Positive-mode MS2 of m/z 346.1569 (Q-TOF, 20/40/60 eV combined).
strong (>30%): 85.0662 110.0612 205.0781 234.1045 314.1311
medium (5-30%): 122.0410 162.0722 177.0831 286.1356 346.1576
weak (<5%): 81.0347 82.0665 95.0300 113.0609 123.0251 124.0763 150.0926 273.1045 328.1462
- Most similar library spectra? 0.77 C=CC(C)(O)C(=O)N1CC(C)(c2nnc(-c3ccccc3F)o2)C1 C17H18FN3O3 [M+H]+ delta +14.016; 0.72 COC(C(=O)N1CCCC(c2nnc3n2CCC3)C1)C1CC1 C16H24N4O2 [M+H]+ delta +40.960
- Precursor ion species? [M+H]+
- Neutral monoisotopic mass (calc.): 345.1489
- Formula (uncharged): C18H20FN3O3
- Main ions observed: 314.1311 C17H17FN3O2+; 286.1356 C16H17FN3O+; 234.1045 C12H13FN3O+; 205.0781 C11H10FN2O+; 177.0831 C10H10FN2+; 95.0300 C6H4F+; 85.0662 C5H9O+
- Compute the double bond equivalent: 10
- Putative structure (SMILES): COC1(C(=O)N2CC(C)(c3nnc(-c4cccc(F)c4)o3)C2)CCC1
- Name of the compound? 2-(3-fluorophenyl)-5-[1-(1-methoxycyclobutanecarbonyl)-3-methylazetidin-3-yl]-1,3,4-oxadiazole
